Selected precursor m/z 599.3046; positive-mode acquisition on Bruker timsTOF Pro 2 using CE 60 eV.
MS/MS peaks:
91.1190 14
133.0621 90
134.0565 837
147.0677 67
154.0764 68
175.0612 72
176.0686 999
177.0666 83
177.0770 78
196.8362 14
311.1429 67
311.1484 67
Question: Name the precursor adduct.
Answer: [2M+Na]+
Question: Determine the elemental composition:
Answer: C15H20N4O2
Question: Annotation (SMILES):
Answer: Cc1cc(C)c(OCC(=O)Nc2nc(C)nn2C)c(C)c1
